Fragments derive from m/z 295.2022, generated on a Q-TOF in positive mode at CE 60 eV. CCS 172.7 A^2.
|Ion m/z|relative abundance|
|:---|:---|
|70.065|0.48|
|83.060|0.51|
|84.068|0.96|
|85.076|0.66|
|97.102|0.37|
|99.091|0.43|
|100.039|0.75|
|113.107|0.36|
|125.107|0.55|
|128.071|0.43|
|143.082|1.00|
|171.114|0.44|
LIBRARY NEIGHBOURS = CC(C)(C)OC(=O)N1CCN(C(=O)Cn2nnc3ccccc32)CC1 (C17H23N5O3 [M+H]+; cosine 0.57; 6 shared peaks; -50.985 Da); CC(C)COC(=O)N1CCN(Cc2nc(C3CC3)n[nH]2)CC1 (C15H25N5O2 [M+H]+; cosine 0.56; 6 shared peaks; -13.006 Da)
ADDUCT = [M+H]+
CANDIDATE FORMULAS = C16H26N2O3 (+2.0 ppm), C14H31O4P (-3.6 ppm), C11H27ClN6O (+4.9 ppm), C16H26F4 (-7.3 ppm); 13 CHNOPSFCl formulas within 10 ppm
FORMULA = C16H26N2O3
RDBE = 5
GROUPS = lactone, amide, tertiary amine, piperazine
SMILES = O=C1OCCC1N1CCN(C(=O)CC2CCCCC2)CC1
